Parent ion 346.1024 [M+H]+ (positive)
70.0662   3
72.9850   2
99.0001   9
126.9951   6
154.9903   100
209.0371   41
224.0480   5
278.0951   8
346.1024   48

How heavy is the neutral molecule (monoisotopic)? 345.0943. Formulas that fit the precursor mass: C16H18ClF2NO3 (+2.3 ppm), C17H11N7O2 (-6.7 ppm), C12H14F3N7S (-9.3 ppm); 81 CHNOPSFCl formulas within 10 ppm. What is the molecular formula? C16H18ClF2NO3. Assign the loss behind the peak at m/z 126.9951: C10H15F2NO2. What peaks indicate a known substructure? 70.0662 = pyrrolinium (proline/pyrrolidine immonium). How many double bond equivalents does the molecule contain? 7. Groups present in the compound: amide, benzene ring, pyrrolidine, aryl chloride. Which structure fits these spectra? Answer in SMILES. O=C(c1ccc(OC2CCC2)cc1Cl)N1CCC(OC(F)F)C1. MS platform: Bruker timsTOF Pro 2. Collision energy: stepped 20/40/60 eV. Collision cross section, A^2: 179.3.
